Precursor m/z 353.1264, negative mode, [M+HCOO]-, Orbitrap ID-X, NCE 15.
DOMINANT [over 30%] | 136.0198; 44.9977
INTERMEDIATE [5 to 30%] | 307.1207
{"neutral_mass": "308.1285", "candidate_formulas": "C14H17FN4O3 (-0.9 ppm), C11H21ClF4N2O (+1.1 ppm), C9H18ClFN8O (+1.9 ppm), C9H17F5N4O2 (+3.3 ppm), C14H20ClF3N2 (+4.8 ppm); 20 CHNOPSFCl formulas within 5 ppm", "formula": "C14H17FN4O3", "smiles": "NCC1CN(C(=O)NCc2noc3ccc(F)cc23)CCO1"}
